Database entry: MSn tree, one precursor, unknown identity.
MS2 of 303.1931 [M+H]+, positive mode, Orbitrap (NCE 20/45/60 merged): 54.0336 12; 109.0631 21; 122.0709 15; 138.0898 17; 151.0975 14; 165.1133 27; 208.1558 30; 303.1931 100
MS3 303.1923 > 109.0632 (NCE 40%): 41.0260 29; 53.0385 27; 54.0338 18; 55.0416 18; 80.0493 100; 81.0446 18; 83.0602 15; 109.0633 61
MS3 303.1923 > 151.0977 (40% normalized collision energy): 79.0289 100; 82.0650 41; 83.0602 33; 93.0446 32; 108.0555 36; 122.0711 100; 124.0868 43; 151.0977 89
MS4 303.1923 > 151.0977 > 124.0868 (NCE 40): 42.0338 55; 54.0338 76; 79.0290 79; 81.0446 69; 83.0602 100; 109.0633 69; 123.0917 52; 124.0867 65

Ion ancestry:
C15H23N6O+ -(C10H16N3O)-> C5H7N3+
C15H23N6O+ -(C8H12N2O)-> C7H11N4+ -(CHN)-> C6H10N3+
{"formula": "C15H22N6O", "smiles": "N(C)(C)c1ccc(N2CCN(Cc3cnoc3C)CC2)nn1", "name": "N,N-dimethyl-6-{4-[(5-methyl-1,2-oxazol-4-yl)methyl]piperazin-1-yl}pyridazin-3-amine"}
